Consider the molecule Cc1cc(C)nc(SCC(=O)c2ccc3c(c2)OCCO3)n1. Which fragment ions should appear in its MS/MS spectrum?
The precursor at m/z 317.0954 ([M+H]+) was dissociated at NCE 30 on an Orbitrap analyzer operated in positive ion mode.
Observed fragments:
149.060[3]
153.048[34]
163.039[100]
181.043[12]
299.085[3]
317.095[9]
